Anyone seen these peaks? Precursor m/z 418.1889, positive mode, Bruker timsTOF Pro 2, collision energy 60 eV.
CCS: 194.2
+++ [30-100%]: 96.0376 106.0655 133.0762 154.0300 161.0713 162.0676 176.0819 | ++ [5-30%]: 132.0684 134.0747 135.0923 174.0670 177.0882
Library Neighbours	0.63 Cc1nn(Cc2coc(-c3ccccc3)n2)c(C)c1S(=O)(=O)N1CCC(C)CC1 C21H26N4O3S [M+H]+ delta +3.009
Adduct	[M+H]+
Formula	C20H24FN5O4
Precursor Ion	C20H25FN5O4+
Fragments	161.0713 C9H9N2O+, 154.0300 C7H5FNO2+, 133.0762 C8H9N2+, 106.0655 C7H8N+, 96.0376 C6H5F+
Smiles	O=C(c1c[nH]nc1C1CCCN(Cc2c(F)cccc2[N+](=O)[O-])C1)N1CCOCC1
